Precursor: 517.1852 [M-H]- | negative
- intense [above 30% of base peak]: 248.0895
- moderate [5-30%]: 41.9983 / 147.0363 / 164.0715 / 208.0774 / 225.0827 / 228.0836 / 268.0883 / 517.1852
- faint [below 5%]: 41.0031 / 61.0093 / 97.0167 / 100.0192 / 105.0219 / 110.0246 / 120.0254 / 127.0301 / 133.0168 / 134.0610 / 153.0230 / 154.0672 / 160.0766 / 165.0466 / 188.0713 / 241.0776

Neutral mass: 518.1941
Possible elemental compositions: C26H34F4O2S2 (-2.2 ppm), C26H26F4N4O3 (-3.1 ppm), C18H31Cl2F3N8O2 (+4.9 ppm); 214 CHNOPSFCl formulas within 5 ppm
From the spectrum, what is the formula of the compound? C26H26F4N4O3
Resolved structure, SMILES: NC(=O)C(CC1CC1)C(CCC(F)(F)F)C(=O)NC1N=C(c2ccccc2)c2cccc(F)c2NC1=O
Instrument: Orbitrap ID-X, MSn scans merged into one pseudo-MS2
CE: stepped or merged NCE 20/30/40/60
